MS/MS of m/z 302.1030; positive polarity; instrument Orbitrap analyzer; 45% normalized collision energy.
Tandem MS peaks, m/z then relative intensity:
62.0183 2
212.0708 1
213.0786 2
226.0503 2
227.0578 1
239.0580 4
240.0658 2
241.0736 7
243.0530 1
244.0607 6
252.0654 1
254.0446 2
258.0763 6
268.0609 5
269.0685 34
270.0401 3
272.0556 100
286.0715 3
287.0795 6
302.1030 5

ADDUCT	[M+H]+
FORMULA	C16H15NO5
CLASS	Organoheterocyclic compounds > Quinolines and derivatives > Benzoquinolines
SMILES	COc1cc2c(c(O)c1OC)c(=O)c1cccc(O)c1n2C
NAME	1,5-dihydroxy-2,3-dimethoxy-10-methyl-9-acridone
MAIN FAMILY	Rutaceae
